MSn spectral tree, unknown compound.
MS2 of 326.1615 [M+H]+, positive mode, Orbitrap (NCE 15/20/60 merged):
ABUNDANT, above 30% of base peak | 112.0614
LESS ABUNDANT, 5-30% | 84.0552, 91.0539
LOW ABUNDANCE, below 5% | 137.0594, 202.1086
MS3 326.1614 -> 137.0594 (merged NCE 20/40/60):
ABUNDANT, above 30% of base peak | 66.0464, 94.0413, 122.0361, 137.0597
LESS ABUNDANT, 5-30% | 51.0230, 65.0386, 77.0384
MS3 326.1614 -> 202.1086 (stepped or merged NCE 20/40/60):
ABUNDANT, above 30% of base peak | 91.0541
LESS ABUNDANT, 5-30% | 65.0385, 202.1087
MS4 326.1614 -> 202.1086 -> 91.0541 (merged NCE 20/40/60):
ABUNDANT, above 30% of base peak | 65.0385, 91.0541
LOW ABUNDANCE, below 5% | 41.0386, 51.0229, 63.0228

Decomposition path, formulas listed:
C17H20N5O2+ -(C9H11N5)-> C8H9O2+
C17H20N5O2+ -(C7H8O2)-> C10H12N5+ -(C3H5N5)-> C7H7+
1. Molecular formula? C17H19N5O2
2. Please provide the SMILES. N(Cc1ccc(OCc2ccccc2)c(OC)c1)c1nnn(C)n1
